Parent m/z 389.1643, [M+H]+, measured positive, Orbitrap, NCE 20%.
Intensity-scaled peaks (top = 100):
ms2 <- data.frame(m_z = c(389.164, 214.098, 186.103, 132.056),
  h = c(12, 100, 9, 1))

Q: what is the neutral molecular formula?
C19H24N4O3S
Formula, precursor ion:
C19H25N4O3S+
Major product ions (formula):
214.098 C12H12N3O+; 186.103 C11H12N3+
Deduced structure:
N#Cc1ccc(N2CCC(C(=O)N(C3CC3)C3CCS(=O)(=O)C3)CC2)nc1
